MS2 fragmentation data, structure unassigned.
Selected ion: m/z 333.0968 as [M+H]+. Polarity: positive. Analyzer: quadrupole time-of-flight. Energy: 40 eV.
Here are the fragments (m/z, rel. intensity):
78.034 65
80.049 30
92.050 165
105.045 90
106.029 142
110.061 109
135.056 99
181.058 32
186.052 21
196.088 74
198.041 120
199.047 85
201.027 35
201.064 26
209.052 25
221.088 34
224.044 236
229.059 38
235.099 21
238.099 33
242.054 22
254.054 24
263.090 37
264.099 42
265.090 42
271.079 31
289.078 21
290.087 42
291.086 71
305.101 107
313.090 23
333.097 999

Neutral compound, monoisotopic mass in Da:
332.0885
What's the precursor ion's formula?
C16H12F3N4O+
Top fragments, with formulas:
305.101 C15H12F3N4+, 291.086 C14H10F3N4+, 264.099 C15H12N4O+, 224.044 C10H5F3N3+, 110.061 C6H8NO+, 106.029 C6H4NO+, 92.050 C6H6N+, 78.034 C5H4N+
Assigned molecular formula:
C16H11F3N4O
What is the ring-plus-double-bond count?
12
Can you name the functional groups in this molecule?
pyridine; pyrimidine; trifluoromethyl
Structure, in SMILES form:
FC(F)(F)c1cc(Oc2ccc(C)nc2)nc(-c2cccnc2)n1
